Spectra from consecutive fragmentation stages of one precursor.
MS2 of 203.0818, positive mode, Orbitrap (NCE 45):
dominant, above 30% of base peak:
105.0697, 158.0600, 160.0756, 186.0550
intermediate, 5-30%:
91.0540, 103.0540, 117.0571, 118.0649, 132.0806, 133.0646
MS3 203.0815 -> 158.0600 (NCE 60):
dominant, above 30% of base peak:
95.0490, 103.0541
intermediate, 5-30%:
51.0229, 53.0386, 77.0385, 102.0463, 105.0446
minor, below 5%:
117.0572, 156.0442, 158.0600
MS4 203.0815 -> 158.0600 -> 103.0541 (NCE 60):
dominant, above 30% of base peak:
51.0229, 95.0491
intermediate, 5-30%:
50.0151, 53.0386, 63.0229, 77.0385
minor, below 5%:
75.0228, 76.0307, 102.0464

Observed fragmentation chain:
C11H11N2O2+ -(CH3NO)-> C10H8NO+ -(C2HNO)-> C8H7+
{"adduct": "[M+H]+", "formula": "C11H10N2O2", "name": "Tolimidone", "smiles": "Cc1cccc(Oc2cnc(=O)[nH]c2)c1"}
